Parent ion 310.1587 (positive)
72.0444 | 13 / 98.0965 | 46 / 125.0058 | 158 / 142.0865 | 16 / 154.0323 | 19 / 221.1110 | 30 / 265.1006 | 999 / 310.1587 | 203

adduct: [M+H]+
formula: C15H23N3O2S
fragments: 265.1006 C13H17N2O2S+, 125.0058 C6H5OS+, 98.0965 C6H12N+
smiles: Cc1csc(C(=O)NCC2CCN(C(=O)N(C)C)CC2)c1
instrument: Orbitrap ID-X
collision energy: NCE 20%
